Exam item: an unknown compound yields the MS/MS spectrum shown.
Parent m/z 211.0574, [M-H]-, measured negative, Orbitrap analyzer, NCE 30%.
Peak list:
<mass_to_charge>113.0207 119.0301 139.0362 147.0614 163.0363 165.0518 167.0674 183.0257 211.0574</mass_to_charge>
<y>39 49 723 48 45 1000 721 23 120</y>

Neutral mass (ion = [M-H]-): 211.0574 + 1.0073 = 212.0647 Da.
Filtering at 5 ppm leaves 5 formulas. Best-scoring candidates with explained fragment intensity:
C11H10F2O2 -1.0 ppm, 100%
C6H11ClF2N4 +3.0 ppm, 4%
C14H9FO +4.4 ppm, 4%
m/z 165.0518: C10H7F2- (C11H10F2O2); unassigned (C14H9FO).
Formula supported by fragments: C11H10F2O2, -1.0 ppm, RDBE 6.
Interpreting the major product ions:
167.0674 C10H9F2-, loss of carbon dioxide (CO2)
165.0518 C10H7F2-, loss of formic acid (or H2O + CO) (CH2O2)
163.0363 C10H5F2-, loss of CH4O2
147.0614 C10H8F-, loss of CHFO2
139.0362 C8H5F2-, loss of C3H4O2
119.0301 C8H4F-, loss of C3H5FO2
113.0207 C6H3F2-, loss of C5H6O2
Putative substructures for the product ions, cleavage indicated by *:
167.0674 *C1CC1(C)c1ccc(F)c(F)c1
165.0518 *C1CC1(C)c1ccc(F)c(F)c1
139.0362 *C(*)(C)c1ccc(F)c(F)c1
113.0207 *c1ccc(F)c(F)c1
Assigned: 2-(3,4-difluorophenyl)-2-methylcyclopropane-1-carboxylic acid / C11H10F2O2 / CC1(c2ccc(F)c(F)c2)CC1C(=O)O
Isomeric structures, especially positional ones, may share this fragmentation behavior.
